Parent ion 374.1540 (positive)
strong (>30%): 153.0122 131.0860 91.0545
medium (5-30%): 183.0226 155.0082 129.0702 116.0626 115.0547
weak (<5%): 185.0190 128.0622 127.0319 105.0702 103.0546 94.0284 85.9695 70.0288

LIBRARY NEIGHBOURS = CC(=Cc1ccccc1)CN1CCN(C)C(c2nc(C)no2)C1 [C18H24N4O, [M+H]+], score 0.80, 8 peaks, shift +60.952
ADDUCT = [M+H]+
CANDIDATE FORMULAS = C19H23N3O3S (+1.9 ppm), C15H27F3NO2PS (+4.0 ppm), C8H20F5N7O4 (-8.0 ppm), C16H24F5NOS (-8.4 ppm), C15H24F4NO3P (+10.0 ppm); 87 CHNOPSFCl formulas within 10 ppm
FORMULA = C19H23N3O3S
PRECURSOR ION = C19H24N3O3S+
RDBE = 10
GROUPS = urea; benzene ring; morpholine; thiazole
SMILES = O=C(Nc1nc2c(s1)COCC2)N1CCOC(CCc2ccccc2)C1
INSTRUMENT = Bruker timsTOF Pro 2
COLLISION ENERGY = 60 eV
CCS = 186.3
